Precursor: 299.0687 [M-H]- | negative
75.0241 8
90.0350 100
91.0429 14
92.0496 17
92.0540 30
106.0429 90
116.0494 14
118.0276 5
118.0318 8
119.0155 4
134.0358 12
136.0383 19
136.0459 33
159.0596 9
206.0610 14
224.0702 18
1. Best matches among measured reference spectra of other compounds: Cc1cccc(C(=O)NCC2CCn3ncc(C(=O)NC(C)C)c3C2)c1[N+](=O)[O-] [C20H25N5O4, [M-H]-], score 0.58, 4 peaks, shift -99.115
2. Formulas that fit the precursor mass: C15H12N2O5 (+4.5 ppm), C12H16ClF3O3 (+6.6 ppm), C12H16N2O5S (-6.7 ppm), C10H10F2N6O3 (-7.6 ppm); 54 CHNOPSFCl formulas within 10 ppm
3. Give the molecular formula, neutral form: C15H12N2O5
4. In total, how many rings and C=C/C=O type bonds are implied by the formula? 11
5. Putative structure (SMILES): Cc1cc(C(=O)Nc2cccc(C(=O)O)c2)ccc1[N+](=O)[O-]
6. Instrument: Bruker timsTOF Pro 2
7. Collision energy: 60 eV
8. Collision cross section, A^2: 169.7
